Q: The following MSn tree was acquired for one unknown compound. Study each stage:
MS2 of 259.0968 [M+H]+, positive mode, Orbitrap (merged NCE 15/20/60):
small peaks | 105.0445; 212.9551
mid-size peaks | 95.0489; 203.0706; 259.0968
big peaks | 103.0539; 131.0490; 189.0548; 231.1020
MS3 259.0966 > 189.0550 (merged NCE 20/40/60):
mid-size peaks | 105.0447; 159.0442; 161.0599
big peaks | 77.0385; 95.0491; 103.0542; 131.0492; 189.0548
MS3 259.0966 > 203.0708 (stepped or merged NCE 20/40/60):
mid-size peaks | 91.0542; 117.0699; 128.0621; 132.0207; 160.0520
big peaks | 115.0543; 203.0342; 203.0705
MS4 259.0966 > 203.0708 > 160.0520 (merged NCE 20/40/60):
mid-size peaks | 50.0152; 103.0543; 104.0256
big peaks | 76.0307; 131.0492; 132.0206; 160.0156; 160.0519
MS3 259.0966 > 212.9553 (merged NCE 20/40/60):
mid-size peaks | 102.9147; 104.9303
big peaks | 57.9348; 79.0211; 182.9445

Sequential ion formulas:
C15H15O4+ -(C3H4O)-> C12H11O3+ -(C2H3O)-> C10H8O2+
Which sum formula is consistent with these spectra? C15H14O4. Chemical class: Phenylpropanoids and polyketides > Coumarins and derivatives. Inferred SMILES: COc1ccc2ccc(=O)oc2c1C(C=O)=C(C)C. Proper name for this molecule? Murralongin.
